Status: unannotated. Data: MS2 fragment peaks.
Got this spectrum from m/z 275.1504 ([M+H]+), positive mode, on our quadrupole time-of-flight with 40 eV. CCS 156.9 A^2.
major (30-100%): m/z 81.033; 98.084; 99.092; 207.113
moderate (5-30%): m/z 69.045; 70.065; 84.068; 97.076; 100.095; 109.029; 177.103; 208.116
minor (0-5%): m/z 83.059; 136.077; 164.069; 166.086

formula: C14H18N4O2
groups: amide; tertiary amine; piperazine; furan; imidazole
name: 2-(furan-3-yl)-1-[3-(1H-imidazol-2-yl)-4-methylpiperazin-1-yl]ethan-1-one
smiles: CN1CCN(C(=O)Cc2ccoc2)CC1c1ncc[nH]1
